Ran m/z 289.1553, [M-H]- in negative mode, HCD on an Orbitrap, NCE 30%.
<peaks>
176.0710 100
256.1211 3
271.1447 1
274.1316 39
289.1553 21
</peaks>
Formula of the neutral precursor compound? C16H22N2O3. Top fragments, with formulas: 274.1316 C15H18N2O3-; 176.0710 C10H10NO2-. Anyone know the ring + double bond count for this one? 7. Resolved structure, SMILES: Cc1cc(OC)c(C)c(C)c1NC(=O)C1CCCC(=O)N1.
